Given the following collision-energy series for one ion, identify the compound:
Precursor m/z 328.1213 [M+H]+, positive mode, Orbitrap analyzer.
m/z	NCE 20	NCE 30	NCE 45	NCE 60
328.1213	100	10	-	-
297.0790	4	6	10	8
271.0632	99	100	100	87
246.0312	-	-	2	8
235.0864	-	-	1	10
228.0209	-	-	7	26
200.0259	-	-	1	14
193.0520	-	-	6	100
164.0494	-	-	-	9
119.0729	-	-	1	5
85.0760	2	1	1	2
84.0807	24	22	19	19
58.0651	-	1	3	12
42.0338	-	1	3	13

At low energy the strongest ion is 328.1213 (C18H19ClN3O+), but at high energy 193.0520 (C10H10ClN2+) outgrows it.
Fragments	271.0632 C15H12ClN2O+; 228.0209 C13H7ClNO+; 200.0259 C12H7ClN+; 193.0520 C10H10ClN2+; 84.0807 C5H10N+; 58.0651 C3H8N+; 42.0338 C2H4N+
Formula	C18H18ClN3O
Class	Organoheterocyclic compounds > Benzoxazepines > Dibenzoxazepines
Smiles	CN1CCN(C2=Nc3ccccc3Oc3ccc(Cl)cc32)CC1
Name	loxapine
